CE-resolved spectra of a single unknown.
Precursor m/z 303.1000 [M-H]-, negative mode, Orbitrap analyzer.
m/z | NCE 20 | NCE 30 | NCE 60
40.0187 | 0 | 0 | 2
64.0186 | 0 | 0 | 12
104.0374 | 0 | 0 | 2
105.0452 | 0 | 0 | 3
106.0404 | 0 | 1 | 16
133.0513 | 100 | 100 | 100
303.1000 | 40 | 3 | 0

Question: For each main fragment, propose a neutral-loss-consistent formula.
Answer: 133.0513 C6H5N4-
Question: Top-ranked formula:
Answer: C16H12N6O
Question: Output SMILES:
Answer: Cc1nnc2ccc(C(=O)Nc3cccc4ncccc34)nn12
